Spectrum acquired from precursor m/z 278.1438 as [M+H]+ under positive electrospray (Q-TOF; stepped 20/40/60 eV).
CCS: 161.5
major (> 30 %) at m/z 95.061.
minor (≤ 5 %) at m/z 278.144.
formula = C13H19N5S
fragments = 95.061 C5H7N2+
smiles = CC1CN(Cc2cnn(C)c2)CCN1c1nccs1
